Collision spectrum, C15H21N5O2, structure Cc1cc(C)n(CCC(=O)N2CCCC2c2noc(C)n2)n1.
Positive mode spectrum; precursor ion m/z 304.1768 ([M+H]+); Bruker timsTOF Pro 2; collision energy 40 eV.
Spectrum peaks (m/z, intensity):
m/z | INTENSITY | assignment
70.065 | 77 | C4H8N+
97.076 | 100 | C5H9N2+
109.077 | 6 | C6H9N2+
112.088 | 2 | C5H10N3+
124.076 | 17 | C7H10NO+
138.067 | 3 | C6H8N3O+
151.087 | 22 | C8H11N2O+
154.098 | 5 | C7H12N3O+
208.108 | 4 | C10H14N3O2+
